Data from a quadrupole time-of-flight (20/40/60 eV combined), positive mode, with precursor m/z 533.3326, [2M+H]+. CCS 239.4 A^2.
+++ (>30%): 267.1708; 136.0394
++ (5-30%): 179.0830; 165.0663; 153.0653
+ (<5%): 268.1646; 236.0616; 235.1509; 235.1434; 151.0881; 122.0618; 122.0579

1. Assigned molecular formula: C14H22N2O3
2. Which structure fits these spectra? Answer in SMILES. COC(CNC(=O)c1ccn(C)c(=O)c1)C(C)(C)C
